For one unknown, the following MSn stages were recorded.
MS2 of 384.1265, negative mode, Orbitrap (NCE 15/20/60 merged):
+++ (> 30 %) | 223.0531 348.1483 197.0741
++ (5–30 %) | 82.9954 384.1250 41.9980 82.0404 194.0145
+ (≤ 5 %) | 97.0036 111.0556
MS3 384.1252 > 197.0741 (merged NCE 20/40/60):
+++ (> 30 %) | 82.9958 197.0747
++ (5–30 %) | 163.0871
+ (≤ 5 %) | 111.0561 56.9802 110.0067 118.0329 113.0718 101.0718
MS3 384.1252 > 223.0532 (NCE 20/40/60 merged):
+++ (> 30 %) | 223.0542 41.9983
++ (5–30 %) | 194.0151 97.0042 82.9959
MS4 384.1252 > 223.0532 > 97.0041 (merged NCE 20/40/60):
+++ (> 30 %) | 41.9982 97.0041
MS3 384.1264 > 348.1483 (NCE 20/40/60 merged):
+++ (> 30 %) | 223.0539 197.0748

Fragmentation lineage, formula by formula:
C16H23ClN5O2S- -(ClH)-> C16H22N5O2S-
1. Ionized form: [M+Cl]-
2. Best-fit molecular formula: C16H23N5O2S
3. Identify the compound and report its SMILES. CCCn1nccc1NC(=O)NC(CC)C(=O)NCc1cccs1
